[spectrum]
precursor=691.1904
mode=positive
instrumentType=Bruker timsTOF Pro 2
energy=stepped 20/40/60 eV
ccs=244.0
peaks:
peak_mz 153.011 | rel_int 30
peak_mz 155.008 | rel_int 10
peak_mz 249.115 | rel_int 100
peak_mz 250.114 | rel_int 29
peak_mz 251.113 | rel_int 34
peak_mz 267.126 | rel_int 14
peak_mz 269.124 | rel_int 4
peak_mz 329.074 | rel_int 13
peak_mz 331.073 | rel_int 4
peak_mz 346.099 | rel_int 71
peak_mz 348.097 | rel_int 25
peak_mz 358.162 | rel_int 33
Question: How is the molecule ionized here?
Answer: [2M+H]+
Question: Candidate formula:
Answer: C14H20ClN3O3S
Question: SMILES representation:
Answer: Cc1ccc(C(=O)N2CCCCC2CNS(N)(=O)=O)c(Cl)c1
